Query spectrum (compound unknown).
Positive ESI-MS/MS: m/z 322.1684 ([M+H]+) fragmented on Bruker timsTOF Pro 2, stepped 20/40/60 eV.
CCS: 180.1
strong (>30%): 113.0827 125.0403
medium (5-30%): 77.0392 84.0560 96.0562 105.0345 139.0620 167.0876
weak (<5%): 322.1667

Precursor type [M+H]+; M(neutral) = 322.1684 - 1.0073 = 321.1611 Da.
formula_candidates=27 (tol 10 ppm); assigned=C15H20FN5O2; error=+3.2 ppm; rdbe=8
Candidate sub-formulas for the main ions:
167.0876 C10H12FO+, loss of C5H9N5O
125.0403 C7H6FO+, loss of C8H15N5O
113.0827 C4H9N4+, loss of C11H12FNO2
96.0562 C4H6N3+, loss of C11H15FN2O2
84.0560 C3H6N3+, loss of C12H15FN2O2
These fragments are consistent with 1-{[3-fluoro-4-(propan-2-yloxy)phenyl]methyl}-3-[(1-methyl-1H-1,2,4-triazol-5-yl)methyl]urea, C15H20FN5O2 (CC(C)Oc1ccc(CNC(=O)NCc2ncnn2C)cc1F).
